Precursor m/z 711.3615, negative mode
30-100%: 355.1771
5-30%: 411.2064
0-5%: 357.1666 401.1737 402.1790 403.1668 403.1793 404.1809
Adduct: [2M-H]-
Formula: C19H24N4O3
Instrument: Bruker timsTOF Pro 2
Collision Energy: 20 eV
Ccs: 259.9
